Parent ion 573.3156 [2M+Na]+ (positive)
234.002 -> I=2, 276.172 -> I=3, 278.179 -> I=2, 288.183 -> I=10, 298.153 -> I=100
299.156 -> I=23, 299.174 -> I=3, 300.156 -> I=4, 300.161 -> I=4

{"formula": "C15H21N3O2", "instrument": "Bruker timsTOF Pro 2", "collision_energy": "40 eV", "ccs": "237.9"}
